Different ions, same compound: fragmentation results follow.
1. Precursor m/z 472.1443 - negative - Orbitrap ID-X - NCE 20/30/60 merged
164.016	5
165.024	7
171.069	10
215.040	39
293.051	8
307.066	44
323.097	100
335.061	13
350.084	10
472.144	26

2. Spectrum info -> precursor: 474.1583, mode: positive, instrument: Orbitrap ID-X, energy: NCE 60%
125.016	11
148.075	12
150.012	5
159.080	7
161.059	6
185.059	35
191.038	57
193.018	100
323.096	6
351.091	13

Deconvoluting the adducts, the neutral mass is 473.1516 from 472.1443 as [M-H]-, 473.1510 from 474.1583 as [M+H]+.
1. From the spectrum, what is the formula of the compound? C25H23N5O3S
2. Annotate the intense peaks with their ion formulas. from the [M-H]- precursor, 335.061 C17H11N4O2S-, 323.097 C17H15N4OS-, 307.066 C16H11N4OS-, 215.040 C10H7N4S-, 171.069 C11H9NO-
3. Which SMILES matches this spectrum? COc1ccc(NC(=O)C2=C(C)Nc3nc(-c4cccs4)nn3C2c2ccccc2OC)cc1
